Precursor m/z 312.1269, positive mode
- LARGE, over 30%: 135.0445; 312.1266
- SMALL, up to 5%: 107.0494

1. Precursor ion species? [M+H]+
2. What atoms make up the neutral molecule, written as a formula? C15H21NO4S
3. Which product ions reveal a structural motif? 135.0445 = methylenedioxybenzyl or methoxybenzoyl
4. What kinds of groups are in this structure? amide; sulfone; methoxy; benzene ring; piperidine
5. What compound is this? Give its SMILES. O=C(c1cccc(OC)c1)N1CCCC(CS(C)(=O)=O)C1
6. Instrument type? Bruker timsTOF Pro 2
7. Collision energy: 20 eV
8. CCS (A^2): 169.8
